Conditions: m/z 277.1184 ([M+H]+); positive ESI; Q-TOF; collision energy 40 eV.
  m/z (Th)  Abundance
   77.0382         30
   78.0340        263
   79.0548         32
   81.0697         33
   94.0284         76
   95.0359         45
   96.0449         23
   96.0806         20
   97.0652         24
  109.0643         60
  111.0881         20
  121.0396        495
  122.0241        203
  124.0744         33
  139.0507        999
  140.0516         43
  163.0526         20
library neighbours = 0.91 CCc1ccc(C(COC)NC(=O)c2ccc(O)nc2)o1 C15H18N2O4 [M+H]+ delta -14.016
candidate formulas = C14H16N2O4 (+0.4 ppm), C12H18F2N2OS (+1.2 ppm), C9H17ClN6O2 (+3.5 ppm), C15H17FN2S (+5.3 ppm), C13H19F2O2P (+7.4 ppm); 24 CHNOPSFCl formulas within 10 ppm
formula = C14H16N2O4
smiles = COCC(NC(=O)c1ccc(O)nc1)c1ccc(C)o1
name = 6-hydroxy-N-[2-methoxy-1-(5-methylfuran-2-yl)ethyl]pyridine-3-carboxamide
